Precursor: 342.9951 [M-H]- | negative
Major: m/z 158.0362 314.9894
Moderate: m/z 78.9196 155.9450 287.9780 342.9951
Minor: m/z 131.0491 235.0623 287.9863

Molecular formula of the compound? C13H9BrN6O
What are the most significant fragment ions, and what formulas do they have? 155.9450 C5H3BrN-, 78.9196 Br-
Can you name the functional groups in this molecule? amide; benzene ring; pyridine; aryl bromide
Proposed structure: O=C(Nc1ccc(-n2cnnn2)cc1)c1cncc(Br)c1
Instrument: Bruker timsTOF Pro 2
Energy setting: 20 eV
Collision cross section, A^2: 170.4
